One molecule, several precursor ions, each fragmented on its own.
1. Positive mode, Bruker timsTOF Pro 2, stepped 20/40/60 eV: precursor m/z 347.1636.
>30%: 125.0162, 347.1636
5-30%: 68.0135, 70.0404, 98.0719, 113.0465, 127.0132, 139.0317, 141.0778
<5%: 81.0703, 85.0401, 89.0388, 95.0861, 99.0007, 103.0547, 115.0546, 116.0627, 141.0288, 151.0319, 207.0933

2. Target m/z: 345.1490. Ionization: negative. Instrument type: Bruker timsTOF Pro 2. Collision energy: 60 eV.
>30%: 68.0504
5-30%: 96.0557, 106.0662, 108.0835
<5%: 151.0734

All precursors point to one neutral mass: 346.1563 from 347.1636 as [M+H]+; 346.1563 from 345.1490 as [M-H]-.
{"formula": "C18H23ClN4O", "fragments": "from the [M+H]+ precursor, 141.0778 C5H9N4O+, 139.0317 C8H8Cl+, 125.0162 C7H6Cl+, 98.0719 C4H8N3+, 70.0404 C2H4N3+", "smiles": "CCn1nncc1C(=O)NC(c1cccc(Cl)c1)C1CCCCC1"}
